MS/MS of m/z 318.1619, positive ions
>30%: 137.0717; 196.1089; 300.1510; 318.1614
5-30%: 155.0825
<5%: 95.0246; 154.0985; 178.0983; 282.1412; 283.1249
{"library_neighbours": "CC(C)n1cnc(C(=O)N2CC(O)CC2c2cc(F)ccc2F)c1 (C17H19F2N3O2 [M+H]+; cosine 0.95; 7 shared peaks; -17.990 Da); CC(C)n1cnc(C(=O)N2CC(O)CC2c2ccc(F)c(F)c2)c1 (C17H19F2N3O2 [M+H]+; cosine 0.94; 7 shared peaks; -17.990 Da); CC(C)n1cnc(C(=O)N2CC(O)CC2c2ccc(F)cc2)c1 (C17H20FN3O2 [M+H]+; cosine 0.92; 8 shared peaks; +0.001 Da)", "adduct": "[M+H]+", "formula": "C17H20FN3O2", "precursor_ion": "C17H21FN3O2+", "fragments": "300.1510 C17H19FN3O+, 282.1412 C17H17FN3+, 196.1089 C9H14N3O2+", "rdbe": "9", "smiles": "CC(C)n1cnc(C(=O)N2CC(O)CC2c2cccc(F)c2)c1", "name": "5-(3-fluorophenyl)-1-[1-(propan-2-yl)-1H-imidazole-4-carbonyl]pyrrolidin-3-ol", "instrument": "Bruker timsTOF Pro 2", "collision_energy": "20 eV", "ccs": "173.0"}
